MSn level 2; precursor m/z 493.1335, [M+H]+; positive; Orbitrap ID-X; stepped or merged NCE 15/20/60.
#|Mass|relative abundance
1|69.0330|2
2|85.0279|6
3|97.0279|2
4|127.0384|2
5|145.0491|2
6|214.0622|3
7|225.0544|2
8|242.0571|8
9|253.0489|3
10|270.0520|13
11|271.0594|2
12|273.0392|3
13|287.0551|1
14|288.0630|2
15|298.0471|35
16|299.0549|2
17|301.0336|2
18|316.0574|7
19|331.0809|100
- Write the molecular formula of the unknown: C23H24O12
- Fragment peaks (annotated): 331.0809 C17H15O7+; 316.0574 C16H12O7+; 298.0471 C16H10O6+; 270.0520 C15H10O5+; 85.0279 C4H5O2+
- SMILES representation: COc1c(OC2OC(CO)C(O)C(O)C2O)cc2c(c1O)C(=O)c1c(cc(C)c(O)c1OC)C2=O
- Identify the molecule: 3-(beta-D-Glucopyranosyloxy)-1,7-dihydroxy-2,8-dimethoxy-6-methyl-9,10-anthracenedione
- Producer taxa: Senna obtusifolia, Senna tora
